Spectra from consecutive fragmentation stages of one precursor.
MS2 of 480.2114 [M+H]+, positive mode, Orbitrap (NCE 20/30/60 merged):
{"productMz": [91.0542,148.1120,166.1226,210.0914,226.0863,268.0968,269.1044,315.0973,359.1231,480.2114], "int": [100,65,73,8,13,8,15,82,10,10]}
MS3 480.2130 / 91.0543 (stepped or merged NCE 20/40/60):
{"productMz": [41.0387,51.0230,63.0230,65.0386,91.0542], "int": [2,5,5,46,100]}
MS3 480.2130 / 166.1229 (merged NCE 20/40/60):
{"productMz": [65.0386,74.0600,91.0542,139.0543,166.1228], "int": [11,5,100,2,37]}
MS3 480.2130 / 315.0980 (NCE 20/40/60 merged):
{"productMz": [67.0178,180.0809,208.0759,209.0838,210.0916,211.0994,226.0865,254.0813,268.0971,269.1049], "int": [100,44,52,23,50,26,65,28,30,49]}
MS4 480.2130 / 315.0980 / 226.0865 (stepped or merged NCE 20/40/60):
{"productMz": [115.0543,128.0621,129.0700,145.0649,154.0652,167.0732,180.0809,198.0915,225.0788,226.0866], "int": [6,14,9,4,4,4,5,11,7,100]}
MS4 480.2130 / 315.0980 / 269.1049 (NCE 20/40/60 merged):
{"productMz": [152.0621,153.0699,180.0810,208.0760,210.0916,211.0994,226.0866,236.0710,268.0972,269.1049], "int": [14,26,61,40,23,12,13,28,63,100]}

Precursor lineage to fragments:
C26H30N3O6+, minus C19H23N3O6 gives C7H7+
C26H30N3O6+, minus C16H14N2O5 gives C10H16NO+
C26H30N3O6+, minus C10H15NO gives C16H15N2O5+, minus C2H3NO3 gives C14H12NO2+
C26H30N3O6+, minus C10H15NO gives C16H15N2O5+, minus NO2 gives C16H15NO3+
formula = C26H29N3O6
class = Pyridines and derivatives / Hydropyridines
smiles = COC(=O)C1=C(C)NC(C)=C(C(=O)OCCN(C)Cc2ccccc2)C1c1cccc([N+](=O)[O-])c1
name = Nicardipine
